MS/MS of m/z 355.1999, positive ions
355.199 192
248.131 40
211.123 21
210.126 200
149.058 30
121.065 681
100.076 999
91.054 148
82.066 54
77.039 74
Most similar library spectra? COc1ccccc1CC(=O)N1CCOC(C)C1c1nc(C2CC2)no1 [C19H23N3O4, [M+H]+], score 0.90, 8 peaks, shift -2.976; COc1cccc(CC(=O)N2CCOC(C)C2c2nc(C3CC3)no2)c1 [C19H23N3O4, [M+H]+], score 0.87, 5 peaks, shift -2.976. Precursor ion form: [M+Na]+. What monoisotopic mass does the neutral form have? 332.2100. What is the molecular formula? C19H28N2O3. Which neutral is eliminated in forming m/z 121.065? C11H19N2NaO2. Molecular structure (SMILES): COc1cccc2c1CCC2NC(=O)N1CC(C)(C)OC(C)(C)C1. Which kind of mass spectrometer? Bruker timsTOF Pro 2. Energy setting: 20/40/60 eV combined. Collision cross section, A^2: 191.4.
